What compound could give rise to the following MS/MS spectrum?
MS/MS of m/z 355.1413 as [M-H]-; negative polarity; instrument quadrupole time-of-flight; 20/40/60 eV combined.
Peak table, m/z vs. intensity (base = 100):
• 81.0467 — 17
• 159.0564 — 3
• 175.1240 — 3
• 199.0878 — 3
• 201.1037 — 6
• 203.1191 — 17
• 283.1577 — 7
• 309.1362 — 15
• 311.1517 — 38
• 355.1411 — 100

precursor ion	C18H19N4O4-
fragments	311.1517 C17H19N4O2-, 309.1362 C17H17N4O2-, 283.1577 C16H19N4O-, 203.1191 C12H15N2O-, 201.1037 C12H13N2O-, 199.0878 C12H11N2O-, 159.0564 C9H7N2O-, 81.0467 C4H5N2-
formula	C18H20N4O4
smiles	Cn1cc(C(=O)Nc2cccc(C(=O)N3CCCCC3C(=O)O)c2)cn1
